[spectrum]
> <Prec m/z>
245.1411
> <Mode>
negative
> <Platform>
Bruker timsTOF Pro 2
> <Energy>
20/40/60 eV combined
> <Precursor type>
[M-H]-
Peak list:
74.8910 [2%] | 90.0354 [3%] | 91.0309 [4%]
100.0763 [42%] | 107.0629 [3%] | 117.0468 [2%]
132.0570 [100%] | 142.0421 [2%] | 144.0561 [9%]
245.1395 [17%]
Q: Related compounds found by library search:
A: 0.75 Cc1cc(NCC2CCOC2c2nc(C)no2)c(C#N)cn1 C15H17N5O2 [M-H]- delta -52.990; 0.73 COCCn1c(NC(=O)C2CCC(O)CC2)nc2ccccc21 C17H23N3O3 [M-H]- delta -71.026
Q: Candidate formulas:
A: C13H18N4O (+1.3 ppm), C13H26S2 (+3.2 ppm), C10H19FN4O2 (-3.4 ppm), C12H23ClN2O (-6.2 ppm), C8H18F4N4 (+6.6 ppm); 7 CHNOPSFCl formulas within 10 ppm
Q: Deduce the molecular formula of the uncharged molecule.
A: C13H18N4O
Q: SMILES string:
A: Cc1ccc(C#N)c(NCCC(=O)NCCC)n1
